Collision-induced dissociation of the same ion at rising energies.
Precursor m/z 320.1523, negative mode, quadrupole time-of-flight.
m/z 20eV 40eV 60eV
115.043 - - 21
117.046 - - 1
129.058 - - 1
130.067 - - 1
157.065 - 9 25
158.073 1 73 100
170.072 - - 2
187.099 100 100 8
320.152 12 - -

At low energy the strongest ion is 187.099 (C10H11N4-), but at high energy 158.073 (C9H8N3-) outgrows it.
Adduct: [M-H]-
Fragments: 187.099 C10H11N4-; 158.073 C9H8N3-; 115.043 C8H5N-
Formula: C18H19N5O
Smiles: C(=O)(Cc1ccc(C)nc1)NCCc1nc(-c2ccccc2)n[nH]1
